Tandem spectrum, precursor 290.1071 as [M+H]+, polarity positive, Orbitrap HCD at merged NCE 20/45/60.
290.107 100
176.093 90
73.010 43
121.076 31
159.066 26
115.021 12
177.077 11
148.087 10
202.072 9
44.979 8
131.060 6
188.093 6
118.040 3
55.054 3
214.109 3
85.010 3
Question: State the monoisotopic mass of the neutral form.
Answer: 289.0997
Question: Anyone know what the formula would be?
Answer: C13H15N5OS
Question: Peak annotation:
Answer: 202.072 C9H8N5O+; 176.093 C8H10N5+; 159.066 C8H7N4+; 131.060 C8H7N2+; 121.076 C7H9N2+; 115.021 C5H7OS+; 73.010 C3H5S+; 44.979 CHS+
Question: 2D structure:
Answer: Cc1nc(-c2ccnc(NC(=O)CC3CSC3)c2)n[nH]1
